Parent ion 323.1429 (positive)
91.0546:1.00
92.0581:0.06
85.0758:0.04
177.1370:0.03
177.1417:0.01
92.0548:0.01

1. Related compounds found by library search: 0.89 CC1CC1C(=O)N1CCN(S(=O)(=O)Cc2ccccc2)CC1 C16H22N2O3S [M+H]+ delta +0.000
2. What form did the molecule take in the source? [M+H]+
3. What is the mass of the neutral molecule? 322.1351
4. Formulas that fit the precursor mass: C10H21F3N2O6 (+1.4 ppm), C16H22N2O3S (+1.6 ppm), C15H27ClO3S (-4.1 ppm), C12H22N2O8 (-6.2 ppm), C12H24ClN4O2P (+9.6 ppm); 45 CHNOPSFCl formulas within 10 ppm
5. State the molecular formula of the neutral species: C16H22N2O3S
6. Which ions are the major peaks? 91.0546 C7H7+; 85.0758 C4H9N2+
7. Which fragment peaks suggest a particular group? 91.0546 = benzyl/tropylium
8. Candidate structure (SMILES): O=C(C1CCC1)N1CCN(S(=O)(=O)Cc2ccccc2)CC1
9. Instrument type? Bruker timsTOF Pro 2
10. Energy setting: 40 eV
11. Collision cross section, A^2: 173.1
